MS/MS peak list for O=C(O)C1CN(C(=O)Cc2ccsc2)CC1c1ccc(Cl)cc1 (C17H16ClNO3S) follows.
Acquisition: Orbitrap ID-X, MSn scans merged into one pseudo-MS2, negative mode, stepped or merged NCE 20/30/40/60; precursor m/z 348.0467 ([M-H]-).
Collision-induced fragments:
strong (>30%): 151.0319 [C9H8Cl-] 224.0481 [C11H11ClNO2-]
medium (5-30%): 41.9983 [CNO-] 180.0585 [C10H11ClN-] 348.0467 [C17H15ClNO3S-]
